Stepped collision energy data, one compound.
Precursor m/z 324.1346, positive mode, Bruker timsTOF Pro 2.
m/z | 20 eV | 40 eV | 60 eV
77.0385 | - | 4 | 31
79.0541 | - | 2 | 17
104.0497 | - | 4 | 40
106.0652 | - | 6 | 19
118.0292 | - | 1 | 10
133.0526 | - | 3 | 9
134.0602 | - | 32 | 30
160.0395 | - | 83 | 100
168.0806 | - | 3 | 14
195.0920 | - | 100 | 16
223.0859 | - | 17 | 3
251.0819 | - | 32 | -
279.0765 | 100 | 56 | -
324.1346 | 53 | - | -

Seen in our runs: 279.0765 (C16H11N2O3+) tops the low-energy scan, 160.0395 (C9H6NO2+) tops the high-energy scan.
Which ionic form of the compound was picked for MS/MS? [M+H]+
What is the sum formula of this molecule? C18H17N3O3
Canonical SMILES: c1cc(C)nc2cc(C(=O)Nc3cccc(C(=O)NCC)c3)oc12
Proposed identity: N-[3-(ethylcarbamoyl)phenyl]-5-methylfuro[3,2-b]pyridine-2-carboxamide
